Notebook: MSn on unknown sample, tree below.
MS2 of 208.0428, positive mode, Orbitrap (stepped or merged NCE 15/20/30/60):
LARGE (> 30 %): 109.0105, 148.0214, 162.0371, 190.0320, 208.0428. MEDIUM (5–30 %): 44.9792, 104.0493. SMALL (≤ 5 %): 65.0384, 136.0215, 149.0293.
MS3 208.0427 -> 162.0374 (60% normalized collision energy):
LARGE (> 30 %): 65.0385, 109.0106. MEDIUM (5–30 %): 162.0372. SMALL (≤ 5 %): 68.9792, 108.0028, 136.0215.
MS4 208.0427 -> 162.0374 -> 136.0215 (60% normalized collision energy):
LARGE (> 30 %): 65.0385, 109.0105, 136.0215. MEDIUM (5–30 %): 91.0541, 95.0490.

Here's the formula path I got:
C10H10NO2S+ -(CH2O2)-> C9H8NS+ -(C2H2)-> C7H6NS+
Q: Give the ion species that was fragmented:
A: [M+H]+
Q: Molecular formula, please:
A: C10H9NO2S
Q: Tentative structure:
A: c1(CCC(=O)O)nc2ccccc2s1
